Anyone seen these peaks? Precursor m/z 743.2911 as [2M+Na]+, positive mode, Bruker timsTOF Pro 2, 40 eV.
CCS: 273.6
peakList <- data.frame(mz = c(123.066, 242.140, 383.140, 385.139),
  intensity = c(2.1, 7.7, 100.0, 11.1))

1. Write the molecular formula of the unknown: C19H24N2O3S
